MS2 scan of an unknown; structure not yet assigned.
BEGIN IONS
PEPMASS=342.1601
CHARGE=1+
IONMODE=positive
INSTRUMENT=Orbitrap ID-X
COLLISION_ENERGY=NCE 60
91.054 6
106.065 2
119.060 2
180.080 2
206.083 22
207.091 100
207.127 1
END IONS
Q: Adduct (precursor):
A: [M+H]+
Q: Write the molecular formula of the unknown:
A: C22H19N3O
Q: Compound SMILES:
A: O=C(Cc1ccccc1)NC(c1ccccc1)c1nc2ccccc2[nH]1
Q: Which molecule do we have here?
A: N-[1H-benzimidazol-2-yl(phenyl)methyl]-2-phenylacetamide
